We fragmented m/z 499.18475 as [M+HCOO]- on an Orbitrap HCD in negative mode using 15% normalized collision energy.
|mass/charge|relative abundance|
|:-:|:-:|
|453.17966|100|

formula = C24H22N8O2
smiles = Cn1c(=O)[nH]c2ccc(C(=O)NCCC3CN(c4ncnc5[nH]ncc45)c4ccccc43)cc21
